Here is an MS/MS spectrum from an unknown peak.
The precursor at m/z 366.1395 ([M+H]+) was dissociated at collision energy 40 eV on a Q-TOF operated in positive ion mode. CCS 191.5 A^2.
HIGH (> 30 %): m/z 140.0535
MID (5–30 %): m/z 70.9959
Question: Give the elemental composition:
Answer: C19H19N5OS
Question: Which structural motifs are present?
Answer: benzene ring; pyrazole; thiazole; pyrimidine
Question: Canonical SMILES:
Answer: Cc1ccccc1-n1ncc2c(=O)n(Cc3csc(C(C)C)n3)cnc21
